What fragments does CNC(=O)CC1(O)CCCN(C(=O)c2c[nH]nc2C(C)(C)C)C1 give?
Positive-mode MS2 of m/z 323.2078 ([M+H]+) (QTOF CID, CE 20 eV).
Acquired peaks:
Major (above 30% of base peak) at m/z 151.0872 [C8H11N2O+] / 173.1292 [C8H17N2O2+].
Moderate (5-30%) at m/z 155.1185 [C8H15N2O+] / 323.2080 [C16H27N4O3+].
Minor (below 5%) at m/z 96.0808 [C6H10N+].
Ion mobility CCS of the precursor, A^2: 175.8
